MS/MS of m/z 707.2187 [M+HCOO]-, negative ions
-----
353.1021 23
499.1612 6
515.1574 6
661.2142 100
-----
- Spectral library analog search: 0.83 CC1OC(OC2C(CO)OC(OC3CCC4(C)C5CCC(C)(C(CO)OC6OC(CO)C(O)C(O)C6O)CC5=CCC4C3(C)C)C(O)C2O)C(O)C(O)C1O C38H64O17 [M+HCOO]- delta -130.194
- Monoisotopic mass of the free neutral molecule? 662.2211
- What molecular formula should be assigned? C32H38O15
- Exercise: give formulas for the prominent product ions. 661.2142 C32H37O15-, 515.1574 C26H27O11-, 353.1021 C20H17O6-
- Chemotaxonomic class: Flavonoids
- Which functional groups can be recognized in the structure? phenol; alcohol; glycoside; benzene ring; prenyl
- Any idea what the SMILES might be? CC(C)=CCc1c(OC2OC(CO)C(O)C(O)C2O)cc(O)c2c(=O)c(OC3OC(C)C(O)C(O)C3O)c(-c3ccc(O)cc3)oc12
- Known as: Epimedoside A
- MS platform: Orbitrap ID-X
- Collision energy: NCE 20%
